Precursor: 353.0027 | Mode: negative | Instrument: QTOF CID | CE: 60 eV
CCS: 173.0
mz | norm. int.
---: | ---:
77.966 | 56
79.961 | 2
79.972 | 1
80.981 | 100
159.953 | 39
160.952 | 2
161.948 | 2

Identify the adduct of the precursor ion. [M-H]-
Neutral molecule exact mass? 354.0111
For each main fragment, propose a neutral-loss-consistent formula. 159.953 C4H2NO2S2-; 80.981 C4HS-; 77.966 NO2S-
Q: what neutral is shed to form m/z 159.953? C7H12ClNO3
Best-fit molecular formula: C11H15ClN2O5S2
Unsaturation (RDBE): 5
Which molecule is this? 5-chloro-N-[2-hydroxy-2-(oxolan-2-yl)ethyl]-2-sulfamoylthiophene-3-carboxamide
Structure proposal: NS(=O)(=O)c1sc(Cl)cc1C(=O)NCC(O)C1CCCO1
